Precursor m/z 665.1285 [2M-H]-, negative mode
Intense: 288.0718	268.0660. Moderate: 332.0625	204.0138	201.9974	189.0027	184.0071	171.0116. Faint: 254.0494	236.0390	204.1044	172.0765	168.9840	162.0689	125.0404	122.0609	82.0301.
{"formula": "C13H16FNO6S", "rdbe": "6", "smiles": "S(=O)(=O)(c1ccc(OC)cc1F)N1CCC(OC)(C(=O)O)C1", "instrument": "Bruker timsTOF Pro 2", "collision_energy": "60 eV", "ccs": "228.2"}
